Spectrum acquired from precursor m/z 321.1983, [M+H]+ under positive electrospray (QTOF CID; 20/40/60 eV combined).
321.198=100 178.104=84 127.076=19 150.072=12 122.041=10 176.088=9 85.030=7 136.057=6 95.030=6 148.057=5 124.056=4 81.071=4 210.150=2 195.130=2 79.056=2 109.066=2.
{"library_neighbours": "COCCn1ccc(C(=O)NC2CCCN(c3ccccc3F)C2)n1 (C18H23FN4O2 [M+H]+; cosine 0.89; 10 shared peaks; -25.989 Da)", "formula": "C18H25FN2O2", "groups": "amide, aniline nitrogen, benzene ring, piperidine, aryl fluoride", "smiles": "O=C(CCC1CCCO1)NC1CCCN(c2cccc(F)c2)C1"}
